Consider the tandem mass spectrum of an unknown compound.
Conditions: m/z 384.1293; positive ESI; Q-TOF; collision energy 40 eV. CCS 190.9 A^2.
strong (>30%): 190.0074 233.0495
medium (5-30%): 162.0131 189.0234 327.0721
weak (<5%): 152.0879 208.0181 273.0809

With [M+H]+ as the ion type, we get M = 384.1293 - 1.0073 = 383.1220.
formula_candidates=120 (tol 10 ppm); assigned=C19H18FN5OS; error=+1.1 ppm; rdbe=13
Consistent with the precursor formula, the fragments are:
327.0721 C16H12FN4OS+, loss of C3H7N
273.0809 C13H13N4OS+, loss of C6H6FN
233.0495 C10H9N4OS+, loss of C9H10FN
190.0074 C8H4N3OS+, loss of C11H15FN2
189.0234 C8H5N4S+, loss of C11H14FNO
Explained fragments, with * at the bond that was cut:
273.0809 *CCN(C(=O)c1csc(-c2cnccn2)n1)C(C)C*
190.0074 *C(=O)c1csc(-c2cnccn2)n1
Assigned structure N1(C(=O)c2csc(-c3cnccn3)n2)CCN(c2ccccc2F)CC1C; molecular formula C19H18FN5OS.
